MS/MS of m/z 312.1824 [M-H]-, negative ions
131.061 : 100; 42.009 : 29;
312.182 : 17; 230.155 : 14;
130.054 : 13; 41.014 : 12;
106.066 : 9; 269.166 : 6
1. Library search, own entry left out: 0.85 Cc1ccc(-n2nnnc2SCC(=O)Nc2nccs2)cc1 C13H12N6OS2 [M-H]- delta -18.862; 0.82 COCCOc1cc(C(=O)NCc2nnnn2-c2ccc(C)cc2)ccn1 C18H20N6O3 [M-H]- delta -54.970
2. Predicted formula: C17H23N5O
3. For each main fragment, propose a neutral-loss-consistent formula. 106.066 C7H8N-
4. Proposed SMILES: Cc1ccc(-n2nnnc2CNC(=O)CCC2CCCC2)cc1
5. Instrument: Orbitrap ID-X, MSn scans merged into one pseudo-MS2
6. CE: stepped or merged NCE 20/30/40/60
